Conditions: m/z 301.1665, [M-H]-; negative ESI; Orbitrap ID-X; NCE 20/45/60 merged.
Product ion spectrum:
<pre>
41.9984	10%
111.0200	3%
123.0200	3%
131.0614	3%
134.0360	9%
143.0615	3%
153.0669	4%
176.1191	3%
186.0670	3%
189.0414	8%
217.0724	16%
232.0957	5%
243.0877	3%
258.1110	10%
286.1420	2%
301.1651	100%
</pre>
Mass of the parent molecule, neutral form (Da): 302.1743
Elemental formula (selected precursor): C16H21N4O2-
For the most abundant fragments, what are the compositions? 258.1110 C13H14N4O2-, 243.0877 C12H11N4O2-, 232.0957 C11H12N4O2-, 217.0724 C10H9N4O2-, 189.0414 C8H5N4O2-, 153.0669 C7H9N2O2-, 134.0360 C6H4N3O-, 41.9984 CNO-
What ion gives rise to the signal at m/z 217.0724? C10H9N4O2-
Neutral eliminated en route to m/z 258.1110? C3H7
What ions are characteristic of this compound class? 41.9984 = cyanate
From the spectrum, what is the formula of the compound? C16H22N4O2
Determine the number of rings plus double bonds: 8
Class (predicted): Organic acids and derivatives > Carboxylic acids and derivatives > Amino acids, peptides, and analogues
State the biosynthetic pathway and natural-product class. Alkaloids; Histidine alkaloids; Imidazole alkaloids
Which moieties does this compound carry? lactam, piperazine, imidazole
Identify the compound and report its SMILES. C=CC(C)(C)c1[nH]cnc1C=C1NC(=O)C(C(C)C)NC1=O
Name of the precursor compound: Aurantiamine
